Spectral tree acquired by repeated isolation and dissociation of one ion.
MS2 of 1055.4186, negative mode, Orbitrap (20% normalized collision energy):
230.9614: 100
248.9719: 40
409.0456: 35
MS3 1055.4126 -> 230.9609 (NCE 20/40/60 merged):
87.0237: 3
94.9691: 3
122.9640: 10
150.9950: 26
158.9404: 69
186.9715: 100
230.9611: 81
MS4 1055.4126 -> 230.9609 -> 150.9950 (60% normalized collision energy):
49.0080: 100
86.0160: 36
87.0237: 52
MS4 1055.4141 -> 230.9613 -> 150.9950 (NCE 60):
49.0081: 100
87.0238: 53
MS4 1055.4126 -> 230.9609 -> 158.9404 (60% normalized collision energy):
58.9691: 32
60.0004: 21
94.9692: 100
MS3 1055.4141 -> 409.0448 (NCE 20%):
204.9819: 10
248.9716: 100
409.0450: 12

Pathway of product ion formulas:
C52H73Cl2O18- -(C43H68O15)-> C9H5Cl2O3-
C52H73Cl2O18- -(C36H54O10)-> C16H19Cl2O8-
1. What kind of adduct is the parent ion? [M-H]-
2. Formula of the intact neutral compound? C52H74Cl2O18
3. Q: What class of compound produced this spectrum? Macrolides and analogues
4. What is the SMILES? CCc1c(Cl)c(O)c(Cl)c(O)c1C(=O)OC1C(C)OC(OCC2=CC=CCC(O)C(C)=CC(CC)C(OC3OC(C)(C)C(OC(=O)C(C)C)C(O)C3O)C(C)=CC(C)=CCC(C(C)O)OC2=O)C(OC)C1O
5. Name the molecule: Fidaxomicin
